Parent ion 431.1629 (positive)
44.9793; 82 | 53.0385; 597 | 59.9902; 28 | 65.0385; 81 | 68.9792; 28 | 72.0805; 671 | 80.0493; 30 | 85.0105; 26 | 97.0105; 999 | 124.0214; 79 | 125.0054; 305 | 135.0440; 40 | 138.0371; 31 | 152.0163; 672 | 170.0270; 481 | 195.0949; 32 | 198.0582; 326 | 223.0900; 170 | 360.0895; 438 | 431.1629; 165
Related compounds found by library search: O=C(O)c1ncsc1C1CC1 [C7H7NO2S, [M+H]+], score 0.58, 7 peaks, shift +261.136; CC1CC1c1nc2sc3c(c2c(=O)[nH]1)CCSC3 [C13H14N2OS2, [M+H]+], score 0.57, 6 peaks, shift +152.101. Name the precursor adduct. [M+H]+. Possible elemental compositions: C25H22F4O2 (+0.1 ppm), C22H26N2O5S (-1.4 ppm), C15H28F6N2OS2 (+2.1 ppm); 102 CHNOPSFCl formulas within 5 ppm. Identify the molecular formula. C22H26N2O5S. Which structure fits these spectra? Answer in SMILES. CCOC(=O)c1c(NC(=O)Cc2ccc3c(c2)OCO3)sc2c1CCN(C(C)C)C2. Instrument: Orbitrap ID-X, MSn scans merged into one pseudo-MS2. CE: merged NCE 20/30/40/60.
